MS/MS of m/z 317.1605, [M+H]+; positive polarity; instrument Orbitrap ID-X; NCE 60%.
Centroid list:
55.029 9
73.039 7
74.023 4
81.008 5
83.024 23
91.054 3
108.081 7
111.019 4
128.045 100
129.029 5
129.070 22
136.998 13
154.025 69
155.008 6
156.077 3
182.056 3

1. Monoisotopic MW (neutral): 316.1535
2. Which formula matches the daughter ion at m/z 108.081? C7H10N+
3. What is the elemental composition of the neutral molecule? C16H20N4O3
4. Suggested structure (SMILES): O(CC)c1ncc(NC(=O)Nc2ccccc2C)c(OCC)n1
